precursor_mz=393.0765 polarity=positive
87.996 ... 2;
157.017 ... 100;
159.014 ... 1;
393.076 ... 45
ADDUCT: [M+H]+
CANDIDATE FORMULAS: C11H17F4N4O3PS (-0.7 ppm), C26H8N4O (-1.5 ppm), C15H16ClF3N4OS (+1.7 ppm), C12H20ClF3N4OS2 (-6.9 ppm), C11H21O13P (-7.0 ppm); 215 CHNOPSFCl formulas within 10 ppm
FORMULA: C15H16ClF3N4OS
FRAGMENTS: 157.017 C6H6ClN2O+
RDBE: 8
GROUPS: amide, piperidine, pyrazole, thiazole, trifluoromethyl, aryl chloride
SMILES: c1sc(C2CCN(C(=O)c3nn(C)c(C)c3Cl)CC2)nc1C(F)(F)F
INSTRUMENT: Bruker timsTOF Pro 2
COLLISION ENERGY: 20/40/60 eV combined
CCS: 180.6
